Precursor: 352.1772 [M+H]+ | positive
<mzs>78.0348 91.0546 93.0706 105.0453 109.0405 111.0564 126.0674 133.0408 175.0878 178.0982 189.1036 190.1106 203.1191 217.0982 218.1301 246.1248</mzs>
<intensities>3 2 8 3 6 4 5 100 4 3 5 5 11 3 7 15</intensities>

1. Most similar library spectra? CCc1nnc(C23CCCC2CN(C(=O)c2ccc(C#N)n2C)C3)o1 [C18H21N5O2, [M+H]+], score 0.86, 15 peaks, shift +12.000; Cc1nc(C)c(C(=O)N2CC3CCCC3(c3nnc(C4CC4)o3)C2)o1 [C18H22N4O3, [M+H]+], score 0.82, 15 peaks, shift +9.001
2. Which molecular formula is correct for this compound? C19H21N5O2
3. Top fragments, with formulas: 246.1248 C13H16N3O2+, 218.1301 C12H16N3O+, 203.1191 C12H15N2O+, 189.1036 C11H13N2O+, 133.0408 C7H5N2O+, 111.0564 C5H7N2O+, 109.0405 C5H5N2O+, 93.0706 C7H9+
4. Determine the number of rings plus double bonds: 12
5. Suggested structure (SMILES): Cn1c(C#N)ccc1C(=O)N1CC2CCCC2(c2nnc(C3CC3)o2)C1
6. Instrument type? Bruker timsTOF Pro 2
7. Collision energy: 40 eV
8. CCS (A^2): 187.5
